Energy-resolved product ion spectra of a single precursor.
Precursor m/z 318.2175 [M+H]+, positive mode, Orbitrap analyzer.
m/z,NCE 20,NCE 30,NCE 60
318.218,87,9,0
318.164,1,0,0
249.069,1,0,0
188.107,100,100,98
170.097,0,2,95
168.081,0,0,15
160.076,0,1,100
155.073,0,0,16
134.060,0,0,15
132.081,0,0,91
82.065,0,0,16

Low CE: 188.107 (C12H14NO+) most intense. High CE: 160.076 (C10H10NO+) most intense.
fragments: 188.107 C12H14NO+, 170.097 C12H12N+, 168.081 C12H10N+, 160.076 C10H10NO+, 155.073 C11H9N+, 134.060 C8H8NO+, 132.081 C9H10N+, 82.065 C5H8N+
formula: C18H27N3O2
smiles: CN1CCOC(CNC(=O)c2ccccc2N2CCCCC2)C1
